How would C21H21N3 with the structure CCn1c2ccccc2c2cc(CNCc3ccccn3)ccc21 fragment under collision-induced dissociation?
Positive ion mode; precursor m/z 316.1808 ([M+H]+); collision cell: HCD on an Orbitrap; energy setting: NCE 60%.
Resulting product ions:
#mass	Abundance
152.0623	2
179.0735	7
180.0812	54
192.0814	4
193.0890	22
208.1126	100
